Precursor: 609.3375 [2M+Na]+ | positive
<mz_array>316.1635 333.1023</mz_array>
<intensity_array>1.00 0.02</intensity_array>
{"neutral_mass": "293.1739", "formula": "C15H23N3O3", "precursor_ion": "C30H46N6NaO6+", "instrument": "Bruker timsTOF Pro 2", "collision_energy": "20 eV", "ccs": "249.8"}
